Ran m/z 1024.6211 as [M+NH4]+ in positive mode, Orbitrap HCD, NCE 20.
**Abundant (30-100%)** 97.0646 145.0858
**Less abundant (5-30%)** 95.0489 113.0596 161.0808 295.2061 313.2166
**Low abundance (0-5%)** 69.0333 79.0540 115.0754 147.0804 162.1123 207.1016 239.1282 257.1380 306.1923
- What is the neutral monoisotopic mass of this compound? 1006.5865
- What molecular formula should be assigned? C54H86O17
- Natural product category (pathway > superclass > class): Terpenoids / Steroids / Pregnane steroids
- 2D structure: CC=C(C)C(=O)OC1CC2C(CC=C3CC(OC4CC(OC)C(OC5CC(OC)C(OC6CC(OC)C(OC7CC(OC)C(O)C(C)O7)C(C)O6)C(C)O5)C(C)O4)CCC32C)C2(O)CCC(C(C)=O)C12C
- From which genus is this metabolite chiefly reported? Hoodia
